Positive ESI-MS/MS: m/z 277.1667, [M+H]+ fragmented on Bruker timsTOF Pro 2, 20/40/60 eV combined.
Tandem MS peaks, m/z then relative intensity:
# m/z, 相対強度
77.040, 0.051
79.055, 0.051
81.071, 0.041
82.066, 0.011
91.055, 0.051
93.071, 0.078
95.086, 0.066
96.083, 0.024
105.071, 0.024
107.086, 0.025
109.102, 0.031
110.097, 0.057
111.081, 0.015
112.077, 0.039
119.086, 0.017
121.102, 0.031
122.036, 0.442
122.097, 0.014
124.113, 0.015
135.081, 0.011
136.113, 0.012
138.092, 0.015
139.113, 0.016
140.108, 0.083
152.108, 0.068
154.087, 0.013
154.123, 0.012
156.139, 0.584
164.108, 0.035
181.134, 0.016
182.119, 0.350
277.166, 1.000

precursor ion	C14H21N4O2+
fragments	182.119 C10H16NO2+; 156.139 C9H18NO+; 140.108 C8H14NO+; 122.036 C5H4N3O+; 93.071 C7H9+
formula	C14H20N4O2
smiles	O=C(Nc1cccnn1)N1CCC2(CCOCC2)CC1
